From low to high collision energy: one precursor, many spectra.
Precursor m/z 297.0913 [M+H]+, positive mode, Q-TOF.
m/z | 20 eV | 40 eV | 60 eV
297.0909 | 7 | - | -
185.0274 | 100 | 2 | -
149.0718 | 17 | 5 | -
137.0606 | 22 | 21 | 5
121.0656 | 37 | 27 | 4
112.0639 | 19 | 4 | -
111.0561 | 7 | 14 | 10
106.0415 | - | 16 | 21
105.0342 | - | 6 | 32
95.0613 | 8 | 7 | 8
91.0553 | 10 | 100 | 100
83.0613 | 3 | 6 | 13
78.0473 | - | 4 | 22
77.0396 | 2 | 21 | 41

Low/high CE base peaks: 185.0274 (C8H9O3S+) / 91.0553 (C7H7+).
Major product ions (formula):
185.0274 C8H9O3S+, 121.0656 C8H9O+, 112.0639 C5H8N2O+, 111.0561 C5H7N2O+, 106.0415 C7H6O+, 105.0342 C7H5O+, 91.0553 C7H7+, 83.0613 C4H7N2+
Formula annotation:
C13H16N2O4S
2D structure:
COc1ccc(S(=O)(=O)NCCc2cnoc2)cc1C
Common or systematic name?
4-methoxy-3-methyl-N-[2-(1,2-oxazol-4-yl)ethyl]benzene-1-sulfonamide
